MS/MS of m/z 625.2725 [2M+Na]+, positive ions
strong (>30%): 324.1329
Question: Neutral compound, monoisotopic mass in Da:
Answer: 301.1426
Question: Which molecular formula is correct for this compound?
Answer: C16H19N3O3
Question: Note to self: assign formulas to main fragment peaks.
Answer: 324.1329 C16H19N3NaO3+
Question: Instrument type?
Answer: Bruker timsTOF Pro 2
Question: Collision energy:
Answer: stepped 20/40/60 eV
Question: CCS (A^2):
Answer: 244.5
